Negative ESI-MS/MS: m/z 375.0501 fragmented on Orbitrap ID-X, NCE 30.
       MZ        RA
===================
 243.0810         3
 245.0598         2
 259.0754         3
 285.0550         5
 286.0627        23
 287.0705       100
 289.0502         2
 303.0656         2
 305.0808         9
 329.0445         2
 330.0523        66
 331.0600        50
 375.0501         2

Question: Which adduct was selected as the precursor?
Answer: [M-H]-
Question: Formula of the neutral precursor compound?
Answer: C21H12O7
Question: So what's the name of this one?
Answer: 6-Carboxyfluorescein
Question: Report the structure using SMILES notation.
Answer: O=C(O)c1ccc2c(c1)C1(OC2=O)c2ccc(O)cc2Oc2cc(O)ccc21
